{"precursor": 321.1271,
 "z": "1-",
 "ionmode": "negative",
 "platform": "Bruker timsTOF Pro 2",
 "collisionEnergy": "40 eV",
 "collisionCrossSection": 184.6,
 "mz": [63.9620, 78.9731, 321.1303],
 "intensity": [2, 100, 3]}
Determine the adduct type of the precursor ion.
[M-H]-
Mass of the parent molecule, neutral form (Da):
322.1351
From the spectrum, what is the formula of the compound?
C16H22N2O3S
Fragment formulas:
78.9731 HNO2S-
Enter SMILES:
S(N)(=O)(=O)Cc1cccc(C(=O)N2CCCC2C2CCC2)c1
Compound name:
[3-(2-cyclobutylpyrrolidine-1-carbonyl)phenyl]methanesulfonamide
